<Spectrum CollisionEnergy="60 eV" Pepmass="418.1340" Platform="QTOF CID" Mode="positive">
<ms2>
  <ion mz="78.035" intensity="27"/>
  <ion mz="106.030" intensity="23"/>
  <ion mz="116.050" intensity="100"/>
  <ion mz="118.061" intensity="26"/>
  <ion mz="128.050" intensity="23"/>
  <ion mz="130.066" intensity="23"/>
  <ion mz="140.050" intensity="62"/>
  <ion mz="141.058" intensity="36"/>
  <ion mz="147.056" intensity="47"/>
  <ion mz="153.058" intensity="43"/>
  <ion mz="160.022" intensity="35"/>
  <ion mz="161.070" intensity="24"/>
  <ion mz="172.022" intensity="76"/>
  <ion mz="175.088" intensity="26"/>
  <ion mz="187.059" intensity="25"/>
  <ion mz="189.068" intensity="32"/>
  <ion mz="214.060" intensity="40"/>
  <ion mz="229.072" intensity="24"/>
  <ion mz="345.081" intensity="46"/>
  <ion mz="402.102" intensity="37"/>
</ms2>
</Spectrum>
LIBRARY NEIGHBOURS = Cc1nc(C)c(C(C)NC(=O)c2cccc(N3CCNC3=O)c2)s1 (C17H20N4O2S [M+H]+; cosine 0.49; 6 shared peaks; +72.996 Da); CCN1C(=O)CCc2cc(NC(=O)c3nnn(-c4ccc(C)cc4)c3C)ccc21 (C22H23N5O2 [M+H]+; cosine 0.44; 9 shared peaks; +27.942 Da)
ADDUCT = [M+H]+
NEUTRAL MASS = 417.1259
CANDIDATE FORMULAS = C22H19N5O2S (+1.9 ppm), C16H21F2N5O4S (-3.6 ppm), C14H24FNO12 (-3.7 ppm), C12H20F4N7O3P (-8.2 ppm); 177 CHNOPSFCl formulas within 10 ppm
FORMULA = C22H19N5O2S
FRAGMENTS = 345.081 C19H13N4OS+, 172.022 C10H6NS+, 116.050 C8H6N+
GROUPS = amide; nitrile; benzene ring; pyridine; thiazole
SMILES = Cc1noc2nc(C(C)C)cc(C(=O)Nc3ncc(Cc4ccc(C#N)cc4)s3)c12
